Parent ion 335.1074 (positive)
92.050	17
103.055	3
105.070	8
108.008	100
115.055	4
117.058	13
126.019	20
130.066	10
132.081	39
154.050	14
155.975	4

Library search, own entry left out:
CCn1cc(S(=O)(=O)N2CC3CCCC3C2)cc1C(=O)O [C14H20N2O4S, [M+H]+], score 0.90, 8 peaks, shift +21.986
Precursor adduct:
[M+H]+
Possible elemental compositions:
C16H18N2O4S (+4.2 ppm), C9H19FN2O10 (-6.7 ppm), C13H26Cl2FO2P (-9.1 ppm); 89 CHNOPSFCl formulas within 10 ppm
Which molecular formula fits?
C16H18N2O4S
Elemental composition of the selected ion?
C16H19N2O4S+
Annotate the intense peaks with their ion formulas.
132.081 C9H10N+, 130.066 C9H8N+, 117.058 C8H7N+, 108.008 C5H2NO2+, 92.050 C6H6N+
Which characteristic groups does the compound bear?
carboxylic acid; sulfonamide; benzene ring
What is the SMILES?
C(=O)(O)c1cc(S(=O)(=O)N2CCc3ccccc3C2)cn1CC
Which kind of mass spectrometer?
Bruker timsTOF Pro 2
Energy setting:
60 eV
